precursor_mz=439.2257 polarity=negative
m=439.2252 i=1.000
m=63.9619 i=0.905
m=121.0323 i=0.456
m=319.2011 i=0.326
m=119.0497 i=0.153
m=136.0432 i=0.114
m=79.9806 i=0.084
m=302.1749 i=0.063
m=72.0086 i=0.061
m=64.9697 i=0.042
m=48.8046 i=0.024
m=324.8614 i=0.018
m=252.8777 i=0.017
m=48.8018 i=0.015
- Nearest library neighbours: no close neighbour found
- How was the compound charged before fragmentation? [M-H]-
- Deduce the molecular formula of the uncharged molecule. C22H36N2O5S
- Class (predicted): Amino acids, peptides, and analogues
- Best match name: tirofiban
- Connectivity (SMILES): c1cc(CC(NS(=O)(=O)CCCC)C(=O)O)ccc1OCCCCC1CCNCC1
- Which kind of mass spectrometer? Orbitrap ID-X
- Energy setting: merged NCE 20/45/60
